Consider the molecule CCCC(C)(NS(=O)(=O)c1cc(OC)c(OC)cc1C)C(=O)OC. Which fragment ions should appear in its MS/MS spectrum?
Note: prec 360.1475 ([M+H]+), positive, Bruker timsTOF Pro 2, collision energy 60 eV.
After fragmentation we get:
(121.028,1.000)
(78.046,0.905) C6H6+
(108.058,0.806) C7H8O+
(136.051,0.766) C8H8O2+
(80.062,0.453) C6H8+
(107.050,0.440) C7H7O+
(79.055,0.423) C6H7+
(93.033,0.397) C6H5O+
(135.044,0.318) C8H7O2+
(136.054,0.246)
(91.056,0.240) C7H7+
(151.077,0.224) C9H11O2+
(124.052,0.215)
(107.052,0.185)
(90.047,0.181) C7H6+
(139.076,0.171) C8H11O2+
Ion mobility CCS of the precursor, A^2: 181.3
